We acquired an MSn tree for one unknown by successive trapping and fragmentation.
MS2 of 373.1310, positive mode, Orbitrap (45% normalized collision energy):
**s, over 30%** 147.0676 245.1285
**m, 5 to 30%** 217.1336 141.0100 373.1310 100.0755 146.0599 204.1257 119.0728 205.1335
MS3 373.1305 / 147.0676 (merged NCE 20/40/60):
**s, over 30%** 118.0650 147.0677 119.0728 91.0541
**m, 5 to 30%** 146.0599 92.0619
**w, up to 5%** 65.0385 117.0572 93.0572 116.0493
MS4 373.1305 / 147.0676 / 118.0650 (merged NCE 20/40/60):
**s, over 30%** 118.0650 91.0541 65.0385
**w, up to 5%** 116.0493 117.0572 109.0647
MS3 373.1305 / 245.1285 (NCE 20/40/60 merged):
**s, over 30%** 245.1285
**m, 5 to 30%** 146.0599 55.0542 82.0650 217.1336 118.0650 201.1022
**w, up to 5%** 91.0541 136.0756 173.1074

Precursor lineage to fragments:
C20H22ClN2O3+, minus C6H5ClO gives C14H17N2O2+
1. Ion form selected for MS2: [M+H]+
2. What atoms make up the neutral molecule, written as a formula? C20H21ClN2O3
3. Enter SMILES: N1(c2cc(NC(=O)COc3ccc(Cl)cc3)ccc2C)CCCCC1=O
